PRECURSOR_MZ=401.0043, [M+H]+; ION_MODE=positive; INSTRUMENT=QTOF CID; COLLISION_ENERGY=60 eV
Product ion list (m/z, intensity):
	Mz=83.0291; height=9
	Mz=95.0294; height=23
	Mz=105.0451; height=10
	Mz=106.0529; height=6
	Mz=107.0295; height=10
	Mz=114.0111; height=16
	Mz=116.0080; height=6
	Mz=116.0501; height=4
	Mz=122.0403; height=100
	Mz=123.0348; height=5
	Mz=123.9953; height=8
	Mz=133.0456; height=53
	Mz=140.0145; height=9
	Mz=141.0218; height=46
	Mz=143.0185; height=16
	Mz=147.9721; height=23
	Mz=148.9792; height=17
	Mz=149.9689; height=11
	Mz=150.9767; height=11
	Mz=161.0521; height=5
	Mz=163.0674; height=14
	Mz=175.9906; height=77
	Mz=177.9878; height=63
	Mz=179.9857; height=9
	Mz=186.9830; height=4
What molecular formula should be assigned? C15H11Cl2FN4O2S
Structural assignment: n1cc(S(=O)(=O)Nc2nc(C)c(Cl)cc2Cl)cn1-c1ccccc1F
